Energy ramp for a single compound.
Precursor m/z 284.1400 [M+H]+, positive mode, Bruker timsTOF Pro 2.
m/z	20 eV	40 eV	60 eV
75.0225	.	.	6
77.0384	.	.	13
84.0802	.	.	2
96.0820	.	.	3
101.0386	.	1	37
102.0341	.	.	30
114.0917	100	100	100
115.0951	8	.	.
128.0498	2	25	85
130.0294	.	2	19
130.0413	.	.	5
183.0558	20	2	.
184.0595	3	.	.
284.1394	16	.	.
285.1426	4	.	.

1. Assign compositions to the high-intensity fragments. 183.0558 C11H7N2O+; 128.0498 C9H6N+; 114.0917 C6H12NO+; 102.0341 C7H4N+; 77.0384 C6H5+
2. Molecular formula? C16H17N3O2
3. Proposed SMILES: CC1COCCN1Cc1ncc(-c2ccc(C#N)cc2)o1
